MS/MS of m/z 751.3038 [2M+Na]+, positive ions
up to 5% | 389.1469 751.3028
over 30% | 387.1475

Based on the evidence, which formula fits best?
C17H24N4O3S
Which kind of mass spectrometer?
Bruker timsTOF Pro 2
Collision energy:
20 eV
CCS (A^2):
274.6
